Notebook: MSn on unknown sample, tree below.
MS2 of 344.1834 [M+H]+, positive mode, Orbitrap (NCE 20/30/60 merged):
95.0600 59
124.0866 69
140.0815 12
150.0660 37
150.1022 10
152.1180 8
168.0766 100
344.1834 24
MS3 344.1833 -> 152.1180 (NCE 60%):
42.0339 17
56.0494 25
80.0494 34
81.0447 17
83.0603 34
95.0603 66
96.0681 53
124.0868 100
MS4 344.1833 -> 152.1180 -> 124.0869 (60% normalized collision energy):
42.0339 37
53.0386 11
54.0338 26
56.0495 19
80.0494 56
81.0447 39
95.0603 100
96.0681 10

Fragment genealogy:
C16H22N7O2+ -(C8H8N4O2)-> C8H14N3+ -(C2H4)-> C6H10N3+
Neutral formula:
C16H21N7O2
Enter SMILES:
Cc1cc(N2CCC(NC(=O)c3cnc(N(C)C)cn3)C2=O)n(C)n1
